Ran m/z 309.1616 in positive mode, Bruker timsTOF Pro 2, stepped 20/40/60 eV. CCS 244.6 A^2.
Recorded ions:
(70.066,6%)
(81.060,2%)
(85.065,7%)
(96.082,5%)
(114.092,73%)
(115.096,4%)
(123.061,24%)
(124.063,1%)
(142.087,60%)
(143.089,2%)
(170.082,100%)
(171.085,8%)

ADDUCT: [M+H]+
FRAGMENTS: 170.082 C8H12NO3+; 142.087 C7H12NO2+; 123.061 C8H8F+; 114.092 C6H12NO+; 96.082 C6H10N+; 85.065 C5H9O+; 70.066 C4H8N+
FORMULA: C16H21FN2O3
SMILES: Cc1cc(CNC(=O)CN2CCCCC(O)C2=O)ccc1F
NAME: N-[(4-fluoro-3-methylphenyl)methyl]-2-(3-hydroxy-2-oxoazepan-1-yl)acetamide
